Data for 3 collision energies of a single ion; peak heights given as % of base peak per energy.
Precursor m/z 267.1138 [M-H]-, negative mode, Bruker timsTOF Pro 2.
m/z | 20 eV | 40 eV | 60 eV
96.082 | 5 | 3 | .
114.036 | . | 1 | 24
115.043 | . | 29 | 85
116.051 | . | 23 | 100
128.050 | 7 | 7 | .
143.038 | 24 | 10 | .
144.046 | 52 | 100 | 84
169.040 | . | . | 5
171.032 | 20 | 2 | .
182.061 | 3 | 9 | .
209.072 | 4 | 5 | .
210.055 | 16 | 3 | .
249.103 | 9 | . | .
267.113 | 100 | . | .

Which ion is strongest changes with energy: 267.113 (C16H15N2O2-) at the low end, 116.051 (C8H6N-) at the high end.
- Which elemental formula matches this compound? C16H16N2O2
- Give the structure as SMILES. C=CCN(CC=C)C(=O)c1c(O)cnc2ccccc12
- Record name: 3-hydroxy-N,N-bis(prop-2-en-1-yl)quinoline-4-carboxamide
